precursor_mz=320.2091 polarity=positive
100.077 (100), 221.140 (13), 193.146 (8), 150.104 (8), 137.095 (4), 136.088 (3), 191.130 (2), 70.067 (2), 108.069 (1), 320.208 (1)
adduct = [M+H]+
formula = C16H25N5O2
fragments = 221.140 C11H17N4O+, 193.146 C10H17N4+, 150.104 C8H12N3+, 100.077 C5H10NO+
diagnostic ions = 100.077 = methylene-morpholinium
smiles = Cc1cc(N2CCN(C(=O)CN3CCOCC3)CC2)nc(C)n1
instrument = Bruker timsTOF Pro 2
collision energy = 40 eV
ccs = 183.5
